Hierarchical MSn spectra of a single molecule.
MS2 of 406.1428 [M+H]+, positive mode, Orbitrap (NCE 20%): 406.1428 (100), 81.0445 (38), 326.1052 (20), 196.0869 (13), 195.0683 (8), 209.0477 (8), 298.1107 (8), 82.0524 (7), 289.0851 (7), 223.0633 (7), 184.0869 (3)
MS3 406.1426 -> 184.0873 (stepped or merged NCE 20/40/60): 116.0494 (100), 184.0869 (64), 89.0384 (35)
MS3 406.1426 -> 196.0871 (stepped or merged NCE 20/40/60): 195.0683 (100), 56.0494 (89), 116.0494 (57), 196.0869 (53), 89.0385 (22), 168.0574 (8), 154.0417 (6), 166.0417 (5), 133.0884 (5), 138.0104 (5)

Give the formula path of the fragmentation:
C22H21ClN5O+ -(C11H11ClN2O)-> C11H10N3+
C22H21ClN5O+ -(C10H11ClN2O)-> C12H10N3+
- Deduce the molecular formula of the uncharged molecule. C22H20ClN5O
- Predicted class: Organoheterocyclic compounds > Diazinanes > Piperazines
- What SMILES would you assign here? N#Cc1ccc(Cn2cncc2CN2CCN(c3cccc(Cl)c3)C(=O)C2)cc1
